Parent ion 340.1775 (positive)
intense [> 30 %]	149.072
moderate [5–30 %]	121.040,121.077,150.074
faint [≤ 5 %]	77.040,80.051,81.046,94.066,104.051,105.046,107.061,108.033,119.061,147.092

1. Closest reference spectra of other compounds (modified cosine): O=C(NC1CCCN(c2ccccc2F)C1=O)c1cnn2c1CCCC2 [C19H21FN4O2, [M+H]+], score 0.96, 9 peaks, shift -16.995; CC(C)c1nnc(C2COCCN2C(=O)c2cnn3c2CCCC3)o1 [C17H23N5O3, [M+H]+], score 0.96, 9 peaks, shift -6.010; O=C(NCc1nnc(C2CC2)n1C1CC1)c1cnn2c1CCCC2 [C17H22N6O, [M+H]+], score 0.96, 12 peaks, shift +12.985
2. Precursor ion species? [M+H]+
3. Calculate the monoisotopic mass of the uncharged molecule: 339.1695
4. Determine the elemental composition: C18H21N5O2
5. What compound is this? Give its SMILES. O=C(NC1CCCN(c2cccnc2)C1=O)c1cnn2c1CCCC2
6. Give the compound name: N-[2-oxo-1-(pyridin-3-yl)piperidin-3-yl]-4H,5H,6H,7H-pyrazolo[1,5-a]pyridine-3-carboxamide
7. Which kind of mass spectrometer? Bruker timsTOF Pro 2
8. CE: 60 eV
9. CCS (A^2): 187.5
